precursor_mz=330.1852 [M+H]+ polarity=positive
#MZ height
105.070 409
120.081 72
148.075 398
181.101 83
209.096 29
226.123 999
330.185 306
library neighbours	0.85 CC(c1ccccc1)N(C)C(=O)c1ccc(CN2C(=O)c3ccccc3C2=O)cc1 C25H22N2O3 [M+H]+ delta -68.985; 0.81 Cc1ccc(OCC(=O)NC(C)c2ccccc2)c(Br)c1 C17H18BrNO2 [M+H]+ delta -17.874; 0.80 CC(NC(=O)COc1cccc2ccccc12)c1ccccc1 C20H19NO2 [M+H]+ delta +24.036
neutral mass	329.1780
formula	C23H23NO
smiles	CC(NC(=O)C(C)(c1ccccc1)c1ccccc1)c1ccccc1
instrument	Orbitrap ID-X
collision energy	NCE 20%
